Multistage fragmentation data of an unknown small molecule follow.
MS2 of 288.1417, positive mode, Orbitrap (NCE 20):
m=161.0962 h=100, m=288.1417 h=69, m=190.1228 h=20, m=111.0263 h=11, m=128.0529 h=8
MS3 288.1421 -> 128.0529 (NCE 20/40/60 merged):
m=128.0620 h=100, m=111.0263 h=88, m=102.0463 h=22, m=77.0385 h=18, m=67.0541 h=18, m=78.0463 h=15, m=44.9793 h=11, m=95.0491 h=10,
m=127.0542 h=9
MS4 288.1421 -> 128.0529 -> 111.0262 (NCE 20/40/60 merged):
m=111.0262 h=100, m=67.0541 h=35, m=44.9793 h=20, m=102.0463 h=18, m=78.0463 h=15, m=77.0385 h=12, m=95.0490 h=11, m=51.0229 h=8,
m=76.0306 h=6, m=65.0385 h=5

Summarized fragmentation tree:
C17H22NOS+ -(C11H12O)-> C6H10NS+ -(H3N)-> C6H7S+
How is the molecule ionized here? [M+H]+. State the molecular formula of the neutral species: C17H21NOS. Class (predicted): Tetralins. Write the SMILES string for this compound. COc1cccc2c1CCC(NCCc1cccs1)C2.
